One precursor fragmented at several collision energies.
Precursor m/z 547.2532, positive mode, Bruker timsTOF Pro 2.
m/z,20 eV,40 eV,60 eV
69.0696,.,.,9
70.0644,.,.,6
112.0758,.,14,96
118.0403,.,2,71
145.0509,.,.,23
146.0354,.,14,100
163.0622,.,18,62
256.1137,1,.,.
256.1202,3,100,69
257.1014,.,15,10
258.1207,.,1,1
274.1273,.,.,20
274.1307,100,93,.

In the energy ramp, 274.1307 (C13H16N5O2+) starts as the base peak and 146.0354 (C7H4N3O+) ends as it.
{"adduct": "[2M+H]+", "fragments": "274.1307 C13H16N5O2+, 256.1202 C13H14N5O+, 163.0622 C7H7N4O+, 146.0354 C7H4N3O+, 145.0509 C7H5N4+, 118.0403 C6H4N3+, 112.0758 C6H10NO+", "formula": "C13H15N5O2", "smiles": "CC1NC(=O)CCC1NC(=O)c1ccc2nc[nH]c2n1", "name": "N-(2-methyl-6-oxopiperidin-3-yl)-3H-imidazo[4,5-b]pyridine-5-carboxamide"}
